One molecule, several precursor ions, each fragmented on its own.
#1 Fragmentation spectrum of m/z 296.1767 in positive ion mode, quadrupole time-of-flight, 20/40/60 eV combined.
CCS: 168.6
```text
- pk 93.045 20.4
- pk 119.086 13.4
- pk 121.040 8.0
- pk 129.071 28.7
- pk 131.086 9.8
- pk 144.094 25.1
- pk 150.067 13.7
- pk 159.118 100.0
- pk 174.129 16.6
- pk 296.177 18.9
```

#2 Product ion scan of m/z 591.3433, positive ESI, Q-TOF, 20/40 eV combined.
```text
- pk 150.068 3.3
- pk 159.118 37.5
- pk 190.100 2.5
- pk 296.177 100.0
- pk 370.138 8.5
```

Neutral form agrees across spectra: 295.1694 from 296.1767 as [M+H]+, 295.1680 from 591.3433 as [2M+H]+.
- what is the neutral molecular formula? C18H21N3O
- Product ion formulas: from the [M+H]+ precursor, 174.129 C12H16N+, 159.118 C12H15+, 144.094 C11H12+, 129.071 C10H9+, 93.045 C5H5N2+
- Can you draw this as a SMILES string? Cc1ccc(C2CCCN2C(=O)c2nccnc2C)cc1C
